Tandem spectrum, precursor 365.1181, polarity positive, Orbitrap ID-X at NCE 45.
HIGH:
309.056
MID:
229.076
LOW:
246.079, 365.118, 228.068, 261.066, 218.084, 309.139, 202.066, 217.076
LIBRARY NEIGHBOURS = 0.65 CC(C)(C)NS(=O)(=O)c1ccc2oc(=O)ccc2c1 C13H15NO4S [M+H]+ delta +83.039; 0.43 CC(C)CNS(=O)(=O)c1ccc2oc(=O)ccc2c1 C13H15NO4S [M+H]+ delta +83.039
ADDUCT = [M+H]+
CANDIDATE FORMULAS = C22H17FO4 (-0.7 ppm), C16H25ClO5S (-0.8 ppm), C15H17FN6O2S (-2.6 ppm); 60 CHNOPSFCl formulas within 5 ppm
FORMULA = C15H17FN6O2S
CLASS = Organoheterocyclic compounds > Pyridines and derivatives > Bipyridines and oligopyridines
SMILES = CC(C)(C)NS(=O)(=O)c1cncc(-c2cc(F)c3nc(N)nn3c2)c1
